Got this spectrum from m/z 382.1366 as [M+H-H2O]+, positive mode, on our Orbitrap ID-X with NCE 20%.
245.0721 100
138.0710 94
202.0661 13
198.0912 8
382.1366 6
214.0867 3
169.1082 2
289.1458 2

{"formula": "C21H19F2N3O3", "smiles": "O=C(NCc1ccc(Oc2cccnc2)c(F)c1)NCC(O)c1ccc(F)cc1"}
